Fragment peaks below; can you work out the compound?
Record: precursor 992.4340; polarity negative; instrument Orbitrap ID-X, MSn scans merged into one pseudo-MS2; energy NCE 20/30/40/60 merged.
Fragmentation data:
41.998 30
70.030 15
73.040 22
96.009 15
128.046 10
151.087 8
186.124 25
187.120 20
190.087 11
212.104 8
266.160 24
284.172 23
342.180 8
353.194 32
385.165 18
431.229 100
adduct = [M-H]-
neutral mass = 993.4412
diagnostic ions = 41.998 = cyanate
formula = C43H67N11O12S2
class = Carboxylic acids and derivatives / Amino acids, peptides, and analogues
np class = Amino acids and Peptides / Oligopeptides / Cyclic peptides
groups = amide; lactam; alcohol; primary amine; benzene ring; pyrrolidine
smiles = CCOc1ccc(CC2NC(=O)CCSSCC(C(=O)N3CCCC3C(=O)NC(CCCN)C(=O)NCC(N)=O)NC(=O)C(CC(N)=O)NC(=O)C(C(C)O)NC(=O)C(C(C)CC)NC2=O)cc1
name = Atosiban
